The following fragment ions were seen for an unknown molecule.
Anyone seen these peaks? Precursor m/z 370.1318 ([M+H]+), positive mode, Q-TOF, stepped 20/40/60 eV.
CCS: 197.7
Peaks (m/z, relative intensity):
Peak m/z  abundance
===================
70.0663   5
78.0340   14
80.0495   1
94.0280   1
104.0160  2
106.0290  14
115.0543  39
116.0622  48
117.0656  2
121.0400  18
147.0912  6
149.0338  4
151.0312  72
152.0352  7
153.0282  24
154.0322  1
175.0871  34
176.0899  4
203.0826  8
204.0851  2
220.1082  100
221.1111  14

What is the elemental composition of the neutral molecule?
C20H20ClN3O2
Best-matching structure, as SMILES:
O=C(NC1CCc2c(Cl)cccc21)c1cccc(C(=O)N2CCCC2)n1
